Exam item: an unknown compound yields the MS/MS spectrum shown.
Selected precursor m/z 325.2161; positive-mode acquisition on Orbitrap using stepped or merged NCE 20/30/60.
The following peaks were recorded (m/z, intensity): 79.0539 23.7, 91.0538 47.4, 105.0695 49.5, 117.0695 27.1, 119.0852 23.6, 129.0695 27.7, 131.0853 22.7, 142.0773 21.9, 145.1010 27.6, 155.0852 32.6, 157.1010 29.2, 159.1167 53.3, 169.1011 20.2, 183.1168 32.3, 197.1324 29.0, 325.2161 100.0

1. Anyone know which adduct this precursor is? [M+H-2H2O]+
2. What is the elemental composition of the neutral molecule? C22H32O4
3. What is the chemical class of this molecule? Eicosanoids
4. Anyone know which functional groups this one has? carboxylic acid; alcohol; alkyne
5. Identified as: Iloprost
6. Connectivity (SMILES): OC(C=CC1C(O)CC2CC(=CCCCC(=O)O)CC21)C(C)CC#CC
